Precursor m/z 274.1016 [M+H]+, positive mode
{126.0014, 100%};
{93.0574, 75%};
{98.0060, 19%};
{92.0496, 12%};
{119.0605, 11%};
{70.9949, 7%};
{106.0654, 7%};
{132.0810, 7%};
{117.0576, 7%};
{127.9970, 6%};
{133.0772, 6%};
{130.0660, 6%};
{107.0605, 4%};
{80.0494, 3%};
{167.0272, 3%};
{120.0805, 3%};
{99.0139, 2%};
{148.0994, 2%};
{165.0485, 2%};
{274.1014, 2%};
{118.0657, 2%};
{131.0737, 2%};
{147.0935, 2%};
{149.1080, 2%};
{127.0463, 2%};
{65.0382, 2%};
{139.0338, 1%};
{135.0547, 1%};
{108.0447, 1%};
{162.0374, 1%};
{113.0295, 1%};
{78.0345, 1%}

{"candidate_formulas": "C14H15N3OS (+2.7 ppm), C11H13F6N (-3.3 ppm), C6H11F4N7O (-6.6 ppm), C6H14ClF2N7O (+9.8 ppm); 28 CHNOPSFCl formulas within 10 ppm", "formula": "C14H15N3OS", "fragments": "133.0772 C8H9N2+, 132.0810 C9H10N+, 126.0014 C5H4NOS+, 119.0605 C7H7N2+, 117.0576 C8H7N+, 98.0060 C4H4NS+, 93.0574 C6H7N+, 92.0496 C6H6N+", "smiles": "Cc1ncsc1C(=O)N(Cc1cccnc1)C1CC1", "instrument": "Bruker timsTOF Pro 2", "collision_energy": "40 eV", "ccs": "164.9"}
